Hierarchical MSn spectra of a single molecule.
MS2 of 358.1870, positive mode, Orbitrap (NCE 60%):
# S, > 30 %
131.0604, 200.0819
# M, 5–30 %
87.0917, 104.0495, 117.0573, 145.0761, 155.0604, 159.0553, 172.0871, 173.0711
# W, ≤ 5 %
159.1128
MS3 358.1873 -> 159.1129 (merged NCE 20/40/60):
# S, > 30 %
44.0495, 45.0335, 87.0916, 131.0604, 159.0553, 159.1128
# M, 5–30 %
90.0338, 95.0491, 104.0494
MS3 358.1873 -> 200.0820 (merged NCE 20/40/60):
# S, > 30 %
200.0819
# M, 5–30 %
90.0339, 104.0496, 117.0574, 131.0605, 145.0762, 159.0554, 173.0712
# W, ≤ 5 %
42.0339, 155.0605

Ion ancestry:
C18H24N5O3+ -(C11H9N3O)-> C7H15N2O2+
C18H24N5O3+ -(C7H14N2O2)-> C11H10N3O+
Which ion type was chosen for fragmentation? [M+H]+. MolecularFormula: C18H23N5O3. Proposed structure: Cc1ccn(-c2ccccc2NC(=O)N2CCN(C(=O)C(C)O)CC2)n1.
